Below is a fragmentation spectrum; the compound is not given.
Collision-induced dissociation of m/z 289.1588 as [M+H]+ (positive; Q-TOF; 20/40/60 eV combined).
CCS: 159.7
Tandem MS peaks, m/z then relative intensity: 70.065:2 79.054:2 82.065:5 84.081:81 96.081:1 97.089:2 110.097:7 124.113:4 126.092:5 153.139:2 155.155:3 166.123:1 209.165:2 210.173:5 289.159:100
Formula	C13H24N2O3S
Smiles	CC(C(=O)N1CCCC1C1CCCN1C)S(C)(=O)=O
Name	2-methanesulfonyl-1-{1'-methyl-[2,2'-bipyrrolidin]-1-yl}propan-1-one
